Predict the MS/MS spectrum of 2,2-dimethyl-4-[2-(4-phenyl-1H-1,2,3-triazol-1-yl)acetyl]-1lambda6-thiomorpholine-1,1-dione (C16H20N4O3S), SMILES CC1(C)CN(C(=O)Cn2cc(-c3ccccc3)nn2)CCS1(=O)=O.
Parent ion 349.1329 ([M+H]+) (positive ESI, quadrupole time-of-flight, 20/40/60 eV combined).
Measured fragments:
81.070[8] <C6H9+>
82.065[10] <C5H8N+>
84.081[11] <C5H10N+>
98.097[26] <C6H12N+>
103.054[9]
126.092[12] <C7H12NO+>
130.066[30]
162.059[33] <C6H12NO2S+>
176.074[12] <C7H14NO2S+>
204.070[28] <C8H14NO3S+>
321.128[10]
349.134[100] <C16H21N4O3S+>
